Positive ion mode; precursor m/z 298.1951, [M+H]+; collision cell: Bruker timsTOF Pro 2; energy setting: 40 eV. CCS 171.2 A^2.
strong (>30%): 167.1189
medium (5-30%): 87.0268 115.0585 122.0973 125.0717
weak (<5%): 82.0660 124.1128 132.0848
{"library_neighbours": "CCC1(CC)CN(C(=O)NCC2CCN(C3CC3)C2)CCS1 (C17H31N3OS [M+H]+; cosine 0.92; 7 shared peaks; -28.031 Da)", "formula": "C15H27N3OS", "fragments": "167.1189 C9H15N2O+; 125.0717 C6H9N2O+; 124.1128 C8H14N+; 122.0973 C8H12N+; 115.0585 C6H11S+; 87.0268 C4H7S+; 82.0660 C5H8N+", "groups": "tertiary amine; urea; thioether; pyrrolidine", "smiles": "CC1(C)CN(C(=O)NCC2CCN(C3CC3)C2)CCS1"}
